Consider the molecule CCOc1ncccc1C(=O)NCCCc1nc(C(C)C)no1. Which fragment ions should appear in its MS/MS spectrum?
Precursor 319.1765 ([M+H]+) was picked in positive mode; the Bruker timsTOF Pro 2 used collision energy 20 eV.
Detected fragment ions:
122.024 ... 11; 150.056 ... 100; 153.103 ... 7; 273.135 ... 2; 291.146 ... 14; 301.165 ... 2; 319.177 ... 37
Collision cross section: 177.3
